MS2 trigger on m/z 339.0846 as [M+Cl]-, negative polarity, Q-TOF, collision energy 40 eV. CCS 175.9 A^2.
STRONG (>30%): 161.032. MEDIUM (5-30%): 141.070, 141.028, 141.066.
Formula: C12H15F3N4O2
Fragments: 161.032 C6H4F3N2-; 141.066 C6H9N2O2-
Smiles: CC(C)(CNC(=O)Nc1cc(C(F)(F)F)ccn1)C(N)=O
Name: 2,2-dimethyl-3-({[4-(trifluoromethyl)pyridin-2-yl]carbamoyl}amino)propanamide
